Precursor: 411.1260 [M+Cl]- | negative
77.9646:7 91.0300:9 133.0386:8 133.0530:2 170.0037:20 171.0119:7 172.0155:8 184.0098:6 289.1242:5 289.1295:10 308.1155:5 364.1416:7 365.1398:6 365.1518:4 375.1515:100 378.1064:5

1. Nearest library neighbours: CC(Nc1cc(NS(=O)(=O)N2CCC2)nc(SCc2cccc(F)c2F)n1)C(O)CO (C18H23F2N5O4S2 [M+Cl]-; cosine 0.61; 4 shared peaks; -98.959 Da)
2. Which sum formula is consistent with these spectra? C18H24N4O3S
3. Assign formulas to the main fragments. 375.1515 C18H23N4O3S-; 170.0037 C5H4N3O2S-; 91.0300 C5H3N2-
4. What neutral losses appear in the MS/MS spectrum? ClH (hydrogen chloride) to 375.1515
5. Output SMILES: NS(=O)(=O)c1ccc(NCc2ccccc2CN2CCC(O)CC2)nc1
6. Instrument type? Bruker timsTOF Pro 2
7. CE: stepped 20/40/60 eV
8. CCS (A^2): 196.9
